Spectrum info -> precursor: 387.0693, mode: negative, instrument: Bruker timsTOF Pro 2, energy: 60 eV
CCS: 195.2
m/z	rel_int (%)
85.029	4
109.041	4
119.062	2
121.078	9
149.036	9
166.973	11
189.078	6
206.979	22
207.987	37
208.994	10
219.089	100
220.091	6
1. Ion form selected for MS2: [M-H]-
2. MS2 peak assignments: 206.979 C9H4ClN2S-, 149.036 C7H5N2O2-, 121.078 C7H9N2-, 109.041 C5H5N2O-, 85.029 C4H5O2-
3. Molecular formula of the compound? C18H17ClN4O2S
4. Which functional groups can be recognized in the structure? amide, benzene ring, pyrazole, thiazole, aryl chloride
5. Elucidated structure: Cn1nccc1C1OCCC1C(=O)Nc1nc(-c2ccc(Cl)cc2)cs1
6. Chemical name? (2R,3R)-N-[4-(4-chlorophenyl)-1,3-thiazol-2-yl]-2-(1-methyl-1H-pyrazol-5-yl)oxolane-3-carboxamide
